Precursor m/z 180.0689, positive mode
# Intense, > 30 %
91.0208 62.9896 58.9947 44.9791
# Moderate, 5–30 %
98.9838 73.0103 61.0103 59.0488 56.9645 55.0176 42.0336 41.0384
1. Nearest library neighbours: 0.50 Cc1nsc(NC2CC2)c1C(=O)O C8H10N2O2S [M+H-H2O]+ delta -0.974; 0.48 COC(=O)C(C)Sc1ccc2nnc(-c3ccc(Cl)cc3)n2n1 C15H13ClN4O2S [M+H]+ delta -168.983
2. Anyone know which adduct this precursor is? [M+H]+
3. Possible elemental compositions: C6H13NO3S (+0.1 ppm), C4H7F2N5O (-1.4 ppm)
4. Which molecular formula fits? C6H13NO3S
5. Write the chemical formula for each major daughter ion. 91.0208 C3H7OS+, 73.0103 C3H5S+, 58.9947 C2H3S+, 44.9791 CHS+, 41.0384 C3H5+
6. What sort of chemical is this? Amino acids, peptides, and analogues
7. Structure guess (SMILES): OC(=O)C(N)CSCCCO
8. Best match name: Fudosteine
9. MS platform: Orbitrap ID-X
10. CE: NCE 60%
